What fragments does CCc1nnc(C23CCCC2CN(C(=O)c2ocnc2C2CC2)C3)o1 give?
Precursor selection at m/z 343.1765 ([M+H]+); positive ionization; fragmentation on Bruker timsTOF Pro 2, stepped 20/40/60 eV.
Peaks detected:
#mass/charge	Int.
80.0509	75
108.0455	110
136.0403	97
178.1031	99
191.1188	76
206.1294	92
234.1249	999
343.1775	466
